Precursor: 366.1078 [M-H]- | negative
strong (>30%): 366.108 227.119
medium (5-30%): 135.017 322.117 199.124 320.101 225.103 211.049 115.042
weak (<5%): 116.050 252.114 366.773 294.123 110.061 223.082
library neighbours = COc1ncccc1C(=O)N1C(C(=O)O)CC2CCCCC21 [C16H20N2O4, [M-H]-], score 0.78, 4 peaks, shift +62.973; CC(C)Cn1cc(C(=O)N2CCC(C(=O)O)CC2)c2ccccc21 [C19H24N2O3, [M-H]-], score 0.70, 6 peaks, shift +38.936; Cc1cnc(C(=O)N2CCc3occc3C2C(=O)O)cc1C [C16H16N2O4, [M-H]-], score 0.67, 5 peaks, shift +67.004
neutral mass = 367.1144
candidate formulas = C13H26N3O3PS2 (-0.7 ppm), C17H16F3N3O3 (+1.9 ppm), C13H18N7O4P (-1.9 ppm), C13H21NO11 (+9.8 ppm); 106 CHNOPSFCl formulas within 10 ppm
formula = C17H16F3N3O3
smiles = O=C(O)C1CCCCN1C(=O)c1cccc(-n2ccc(C(F)(F)F)n2)c1
instrument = Bruker timsTOF Pro 2
collision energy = 20/40/60 eV combined
ccs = 182.7
